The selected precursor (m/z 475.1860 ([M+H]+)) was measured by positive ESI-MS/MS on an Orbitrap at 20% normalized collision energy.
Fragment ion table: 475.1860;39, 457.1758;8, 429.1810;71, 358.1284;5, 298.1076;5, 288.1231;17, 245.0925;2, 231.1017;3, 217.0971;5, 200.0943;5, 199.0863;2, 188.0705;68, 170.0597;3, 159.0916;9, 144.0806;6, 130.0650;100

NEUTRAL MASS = 474.1791
NEUTRAL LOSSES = CH2O2 (formic acid (or H2O + CO)) to 429.1810
FORMULA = C27H26N2O6
RDBE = 16
SMILES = Cc1c(OCC(=O)NC(Cc2c[nH]c3ccccc23)C(=O)O)ccc2c3c(c(=O)oc12)CCCC3
NAME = EiM07-17243
